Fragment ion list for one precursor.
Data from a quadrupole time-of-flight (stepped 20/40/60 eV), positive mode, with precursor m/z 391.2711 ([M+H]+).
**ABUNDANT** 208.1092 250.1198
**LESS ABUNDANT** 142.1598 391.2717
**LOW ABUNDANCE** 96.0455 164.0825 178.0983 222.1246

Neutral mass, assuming [M+H]+: 391.2711 - 1.0073 = 390.2638 Da.
Filtering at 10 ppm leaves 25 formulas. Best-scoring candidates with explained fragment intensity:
C14H34N10OS +0.1 ppm, 98%
C18H35FN4O4 -1.1 ppm, 100%
C21H34N4O3 +1.9 ppm, 100%
C19H39N2O4P -2.4 ppm, 100%
C19H36F2N4S +2.4 ppm, 98%
Result: C21H34N4O3 (+1.9 ppm, RDBE 7). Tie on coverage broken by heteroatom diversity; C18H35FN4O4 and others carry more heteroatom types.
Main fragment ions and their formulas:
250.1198 C12H16N3O3+, loss of C9H19N
222.1246 C11H16N3O2+, loss of C10H19NO
208.1092 C10H14N3O2+, loss of C11H21NO
142.1598 C9H20N+, loss of C12H15N3O3
96.0455 C5H6NO+, loss of C16H29N3O2
Formula C21H34N4O3 - structure CCCC1(C)CCCN(C(=O)CCc2c(C)nc(N3CCOCC3)[nH]c2=O)C1.
